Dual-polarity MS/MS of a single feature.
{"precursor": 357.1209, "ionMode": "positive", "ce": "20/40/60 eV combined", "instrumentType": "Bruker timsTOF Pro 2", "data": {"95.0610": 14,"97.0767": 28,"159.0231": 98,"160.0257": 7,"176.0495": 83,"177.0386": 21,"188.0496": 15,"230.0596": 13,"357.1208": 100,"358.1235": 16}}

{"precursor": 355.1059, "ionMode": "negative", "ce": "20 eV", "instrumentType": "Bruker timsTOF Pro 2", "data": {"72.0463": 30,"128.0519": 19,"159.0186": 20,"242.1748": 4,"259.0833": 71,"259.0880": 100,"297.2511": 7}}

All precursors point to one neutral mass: 356.1136 from 357.1209 as [M+H]+; 356.1132 from 355.1059 as [M-H]-.
MolecularFormula: C12H19F3N4O3S. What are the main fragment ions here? from the [M+H]+ precursor, 230.0596 C8H12N3O3S+; 97.0767 C5H9N2+. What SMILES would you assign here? Cc1nc(S(=O)(=O)NCCC(=O)N(C)CCC(F)(F)F)cn1C.
